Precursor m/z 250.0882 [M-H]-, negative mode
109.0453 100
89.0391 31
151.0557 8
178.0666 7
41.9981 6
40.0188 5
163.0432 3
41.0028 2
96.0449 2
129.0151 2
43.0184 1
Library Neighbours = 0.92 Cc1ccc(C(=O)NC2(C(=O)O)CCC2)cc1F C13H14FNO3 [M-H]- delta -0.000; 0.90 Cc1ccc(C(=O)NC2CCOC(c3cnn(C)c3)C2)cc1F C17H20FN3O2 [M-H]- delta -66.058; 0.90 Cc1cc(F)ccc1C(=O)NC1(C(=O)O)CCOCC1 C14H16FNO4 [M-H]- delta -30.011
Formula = C13H14FNO3
Smiles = Cc1cc(F)cc(C(=O)NC2(C(=O)O)CCC2)c1
Instrument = Orbitrap ID-X
Collision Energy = NCE 60
